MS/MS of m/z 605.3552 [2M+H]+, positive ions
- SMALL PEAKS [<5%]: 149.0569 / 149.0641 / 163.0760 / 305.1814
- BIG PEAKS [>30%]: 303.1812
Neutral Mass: 302.1743
Formula: C16H22N4O2
Rdbe: 8
Smiles: CC(C)CC1CCN(C(=O)c2cc(=O)[nH]c3ncn(C)c23)C1
Name: 1-methyl-7-[3-(2-methylpropyl)pyrrolidine-1-carbonyl]-1H,4H,5H-imidazo[4,5-b]pyridin-5-one
Instrument: Bruker timsTOF Pro 2
Collision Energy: 60 eV
Ccs: 270.1
